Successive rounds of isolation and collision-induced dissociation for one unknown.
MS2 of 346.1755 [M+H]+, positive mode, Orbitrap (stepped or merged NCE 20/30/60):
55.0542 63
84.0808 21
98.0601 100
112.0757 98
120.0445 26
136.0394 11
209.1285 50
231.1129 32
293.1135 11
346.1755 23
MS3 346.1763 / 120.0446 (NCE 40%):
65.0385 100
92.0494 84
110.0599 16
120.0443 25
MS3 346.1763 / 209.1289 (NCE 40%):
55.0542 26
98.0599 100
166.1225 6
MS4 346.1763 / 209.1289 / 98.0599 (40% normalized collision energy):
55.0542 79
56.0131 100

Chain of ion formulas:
C18H24N3O4+, minus C11H18N2O3 gives C7H6NO+
C18H24N3O4+, minus C7H7NO2 gives C11H17N2O2+, minus C6H9NO gives C5H8NO+
Composition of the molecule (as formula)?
C18H23N3O4
Suggested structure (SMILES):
O=C(O)c1ccc(NC(=O)C2CCN(C(=O)N3CCCC3)CC2)cc1
